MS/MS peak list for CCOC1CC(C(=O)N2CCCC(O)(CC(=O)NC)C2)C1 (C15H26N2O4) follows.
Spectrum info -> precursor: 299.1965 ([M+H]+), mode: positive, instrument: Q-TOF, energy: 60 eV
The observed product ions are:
LARGE (> 30 %): [96.0815]
MEDIUM (5–30 %): [79.0548, 80.0499, 81.0574]
SMALL (≤ 5 %): [77.0390, 81.0699, 82.0655, 94.0661, 99.0444, 110.0607, 124.0764, 138.0922]
